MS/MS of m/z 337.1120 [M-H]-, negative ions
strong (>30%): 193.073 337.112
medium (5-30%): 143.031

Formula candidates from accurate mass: C15H16F2N4O3 (+0.7 ppm), C20H19ClN2O (+2.0 ppm), C10H19F5N4OS (-2.1 ppm), C12H17F3N4O4 (-2.7 ppm), C11H12F2N10O (+8.6 ppm); 72 CHNOPSFCl formulas within 10 ppm. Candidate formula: C15H16F2N4O3. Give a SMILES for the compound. COc1ccc(F)c(C(=O)NCC2CCC(c3ncn[nH]3)O2)c1F. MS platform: Bruker timsTOF Pro 2. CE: 20 eV. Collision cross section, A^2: 169.9.
